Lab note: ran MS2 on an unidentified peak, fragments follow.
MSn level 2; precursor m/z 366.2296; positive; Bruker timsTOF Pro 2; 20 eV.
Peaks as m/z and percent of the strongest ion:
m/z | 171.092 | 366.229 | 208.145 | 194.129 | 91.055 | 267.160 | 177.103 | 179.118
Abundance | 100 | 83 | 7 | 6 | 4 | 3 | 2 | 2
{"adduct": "[M+H]+", "formula": "C21H27N5O", "smiles": "CCn1ccnc1C1OCCCC1NCc1cnn(Cc2ccccc2)c1"}
